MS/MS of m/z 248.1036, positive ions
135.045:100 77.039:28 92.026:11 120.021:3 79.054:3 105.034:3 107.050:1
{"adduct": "[M+H]+", "neutral_mass": "247.0957", "formula": "C12H13N3O3", "precursor_ion": "C12H14N3O3+", "diagnostic_ions": "135.045 = methylenedioxybenzyl or methoxybenzoyl, 105.034 = benzoyl, 77.039 = phenyl", "groups": "amide; methoxy; benzene ring", "smiles": "CCc1nonc1NC(=O)c1ccccc1OC", "instrument": "Bruker timsTOF Pro 2", "collision_energy": "40 eV", "ccs": "149.3"}
